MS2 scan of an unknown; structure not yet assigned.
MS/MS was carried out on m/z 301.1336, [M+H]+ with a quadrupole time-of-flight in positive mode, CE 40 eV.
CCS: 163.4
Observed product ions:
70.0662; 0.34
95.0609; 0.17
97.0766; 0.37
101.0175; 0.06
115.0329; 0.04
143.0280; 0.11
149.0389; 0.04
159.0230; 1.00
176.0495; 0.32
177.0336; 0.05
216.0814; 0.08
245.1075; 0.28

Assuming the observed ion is [M+H]+, M is 301.1336 - 1.0073 = 300.1263 Da.
37 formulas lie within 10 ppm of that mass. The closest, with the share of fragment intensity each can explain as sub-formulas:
C9H21FN4O4S -1.4 ppm, 29%
C10H14F2N8O +1.5 ppm, 81%
C12H20N4O3S +2.4 ppm, 87%
C11H22ClFN2O4 +3.7 ppm, 49%
C7H18F2N8OS -9.7 ppm, 28%
Assigning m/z 101.0175 as C3H5N2S+ works for C12H20N4O3S; the same peak has no subformula in C10H14F2N8O.
Formula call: C12H20N4O3S | +2.4 ppm | RDBE 5
The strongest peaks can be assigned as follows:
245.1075 C9H17N4O2S+, loss of C3H4O
216.0814 C8H14N3O2S+, loss of C4H7NO
176.0495 C5H10N3O2S+, loss of C7H11NO
159.0230 C5H7N2O2S+, loss of C7H14N2O
143.0280 C5H7N2OS+, loss of C7H14N2O2
101.0175 C3H5N2S+, loss of C9H16N2O3
97.0766 C5H9N2+, loss of C7H12N2O3S
95.0609 C5H7N2+, loss of C7H14N2O3S
70.0662 C4H8N+, loss of C8H13N3O3S; pyrrolinium (proline/pyrrolidine immonium)
We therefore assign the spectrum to CCC(=O)N1CCC(NS(=O)(=O)c2cn(C)c(C)n2)C1, a compound of formula C12H20N4O3S.
